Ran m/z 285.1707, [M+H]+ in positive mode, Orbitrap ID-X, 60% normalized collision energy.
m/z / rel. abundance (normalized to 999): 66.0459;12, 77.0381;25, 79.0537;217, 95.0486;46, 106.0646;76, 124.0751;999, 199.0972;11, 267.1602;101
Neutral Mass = 284.1637
Candidate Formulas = C12H25FO6 (-0.3 ppm), C16H20N4O (-1.0 ppm), C8H22ClFN8 (-2.0 ppm), C13H26F2O2S (+4.5 ppm); 9 CHNOPSFCl formulas within 5 ppm
Formula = C16H20N4O
Precursor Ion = C16H21N4O+
Smiles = CCc1ccnc(C(=O)Nc2cc(C3CCCC3)[nH]n2)c1
